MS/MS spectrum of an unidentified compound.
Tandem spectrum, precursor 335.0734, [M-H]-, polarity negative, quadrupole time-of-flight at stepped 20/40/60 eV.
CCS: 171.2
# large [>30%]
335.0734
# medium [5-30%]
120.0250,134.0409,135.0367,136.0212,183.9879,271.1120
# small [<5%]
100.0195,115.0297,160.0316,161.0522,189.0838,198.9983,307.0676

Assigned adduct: [M-H]-. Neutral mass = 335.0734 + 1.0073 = 336.0807 Da.
Formula: C13H13FN6O2S, +0.6 ppm, RDBE 10 (one of 102 candidates at 10 ppm).
Candidate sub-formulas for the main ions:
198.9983 C7H4FN2O2S-, loss of C6H8N4
183.9879 C7H3FNO2S-, loss of C6H9N5
120.0250 C7H3FN-, loss of C6H9N5O2S
For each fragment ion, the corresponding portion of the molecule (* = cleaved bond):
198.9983 *NS(=O)(=O)c1ccc(C#N)c(F)c1
183.9879 *S(=O)(=O)c1ccc(C#N)c(F)c1
120.0250 *c1ccc(C#N)c(F)c1
The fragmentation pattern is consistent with N#Cc1ccc(S(=O)(=O)NC2CCc3nnnn3CC2)cc1F, formula C13H13FN6O2S.
Be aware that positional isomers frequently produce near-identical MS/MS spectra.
